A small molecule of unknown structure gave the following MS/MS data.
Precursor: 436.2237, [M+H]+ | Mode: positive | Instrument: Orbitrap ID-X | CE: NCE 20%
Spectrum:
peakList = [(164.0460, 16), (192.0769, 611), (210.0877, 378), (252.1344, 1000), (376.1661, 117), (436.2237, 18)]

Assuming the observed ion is [M+H]+, M is 436.2237 - 1.0073 = 435.2164 Da.
5 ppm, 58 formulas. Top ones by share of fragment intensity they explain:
C18H29N9O2S -0.2 ppm, 100%
C25H29N3O4 +1.4 ppm, 100%
C15H27F2N9O4 +2.3 ppm, 100%
C20H30ClN7O2 +3.4 ppm, 100%
Parsimony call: C25H29N3O4 (+1.4 ppm, RDBE 13) beats C18H29N9O2S, which covers the fragments equally but needs more heteroatom kinds.
Main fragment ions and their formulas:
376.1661 C22H22N3O3+, loss of C3H8O
252.1344 C12H18N3O3+, loss of C13H12O
210.0877 C9H12N3O3+, loss of C16H18O
192.0769 C9H10N3O2+, loss of C16H20O2
Proposed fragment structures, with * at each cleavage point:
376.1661 *CCCN1CC2=C(C1=O)C(c1ccc(OCc3ccccc3)cc1)NC(=O)N2
252.1344 *C1NC(=O)NC2=C1C(=O)N(CCCOC(C)C)C2
210.0877 *OCCCN1CC2=C(C1=O)C(*)NC(=O)N2
192.0769 *CCCN1CC2=C(C1=O)C(*)NC(=O)N2
Identified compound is 4-(4-(benzyloxy)phenyl)-6-(3-isopropoxypropyl)-3,4,6,7-tetrahydro-1H-pyrrolo(3,4-d)pyrimidine-2,5-dione; C25H29N3O4; CC(C)OCCCN1CC2=C(C1=O)C(c1ccc(OCc3ccccc3)cc1)NC(=O)N2
